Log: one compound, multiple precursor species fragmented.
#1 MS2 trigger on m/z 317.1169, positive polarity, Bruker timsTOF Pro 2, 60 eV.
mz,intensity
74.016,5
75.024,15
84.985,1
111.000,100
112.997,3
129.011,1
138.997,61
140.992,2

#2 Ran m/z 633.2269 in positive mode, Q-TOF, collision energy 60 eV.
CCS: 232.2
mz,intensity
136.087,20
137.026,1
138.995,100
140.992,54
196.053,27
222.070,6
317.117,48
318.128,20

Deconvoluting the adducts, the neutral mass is 316.1096 from 317.1169 as [M+H]+; 316.1098 from 633.2269 as [2M+H]+.
Formula	C16H17ClN4O
Fragments	from the [M+H]+ precursor, 111.000 C6H4Cl+, 75.024 C6H3+, 74.016 C6H2+
Smiles	O=C(c1ccccc1Cl)N1CCCN(c2cnccn2)CC1
